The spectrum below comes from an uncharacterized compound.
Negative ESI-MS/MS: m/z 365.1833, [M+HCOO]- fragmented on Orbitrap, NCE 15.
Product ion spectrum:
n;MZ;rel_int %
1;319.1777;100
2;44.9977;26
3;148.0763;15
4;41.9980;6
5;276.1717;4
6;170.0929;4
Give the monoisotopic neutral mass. 320.1848. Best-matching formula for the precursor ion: C17H25N4O5-. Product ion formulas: 319.1777 C16H23N4O3-; 276.1717 C15H22N3O2-; 170.0929 C7H12N3O2-; 148.0763 C9H10NO-; 41.9980 CNO-. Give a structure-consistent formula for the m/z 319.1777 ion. C16H23N4O3-. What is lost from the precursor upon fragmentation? CH2O2 (formic acid from the adduct) to 319.1777. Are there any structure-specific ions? 41.9980 = cyanate. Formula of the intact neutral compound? C16H24N4O3. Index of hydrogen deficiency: 7. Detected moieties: amide; secondary amine; benzene ring. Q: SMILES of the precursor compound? c1ccc(C(C)(NCC(=O)NC(C)C(=O)N(C)C)C(N)=O)cc1.
